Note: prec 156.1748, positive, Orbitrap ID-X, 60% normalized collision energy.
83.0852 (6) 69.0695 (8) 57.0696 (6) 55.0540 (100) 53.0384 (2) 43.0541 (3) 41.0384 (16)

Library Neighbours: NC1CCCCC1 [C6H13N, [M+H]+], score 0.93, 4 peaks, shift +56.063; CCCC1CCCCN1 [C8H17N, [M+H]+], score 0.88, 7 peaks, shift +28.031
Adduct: [M+H]+
Formula: C10H21N
Rdbe: 1
Groups: primary amine
Smiles: CC1CCC(C(C)C)C(N)C1
Name: 2-Isopropyl-5-methylcyclohexanamine
